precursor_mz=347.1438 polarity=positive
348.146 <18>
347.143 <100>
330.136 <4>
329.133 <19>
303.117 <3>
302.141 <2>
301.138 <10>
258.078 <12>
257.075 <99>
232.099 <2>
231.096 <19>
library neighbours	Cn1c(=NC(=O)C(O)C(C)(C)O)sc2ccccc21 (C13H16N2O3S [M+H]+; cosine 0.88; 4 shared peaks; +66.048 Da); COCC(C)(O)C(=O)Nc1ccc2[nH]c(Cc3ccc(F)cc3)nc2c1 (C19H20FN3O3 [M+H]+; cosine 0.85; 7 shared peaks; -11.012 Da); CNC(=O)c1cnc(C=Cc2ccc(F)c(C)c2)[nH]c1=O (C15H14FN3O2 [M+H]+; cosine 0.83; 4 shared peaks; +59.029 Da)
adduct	[M+H]+
neutral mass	346.1351
formula	C18H22N2O3S
smiles	Cc1sc(NC(=O)C(C)(O)C(C)O)nc1-c1ccc2c(c1)CCC2
instrument	Bruker timsTOF Pro 2
collision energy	20 eV
ccs	191.2
